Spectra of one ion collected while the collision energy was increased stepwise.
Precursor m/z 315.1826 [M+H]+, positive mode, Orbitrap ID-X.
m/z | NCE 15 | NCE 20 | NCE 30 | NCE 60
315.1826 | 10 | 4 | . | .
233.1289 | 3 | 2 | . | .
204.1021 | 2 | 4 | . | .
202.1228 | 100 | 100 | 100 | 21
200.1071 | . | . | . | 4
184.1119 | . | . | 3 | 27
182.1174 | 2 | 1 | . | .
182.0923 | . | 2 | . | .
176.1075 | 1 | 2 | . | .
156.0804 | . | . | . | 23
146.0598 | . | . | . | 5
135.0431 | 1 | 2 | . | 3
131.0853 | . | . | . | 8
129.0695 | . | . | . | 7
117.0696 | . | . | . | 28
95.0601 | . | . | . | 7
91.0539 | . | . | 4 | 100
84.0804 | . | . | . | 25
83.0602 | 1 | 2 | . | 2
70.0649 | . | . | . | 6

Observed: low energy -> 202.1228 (C13H16NO+) base peak; high energy -> 91.0539 (C7H7+) base peak.
Formula:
C17H22N4O2
Deduced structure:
Cc1noc(CNC(=O)N2CCCCC2Cc2ccccc2)n1
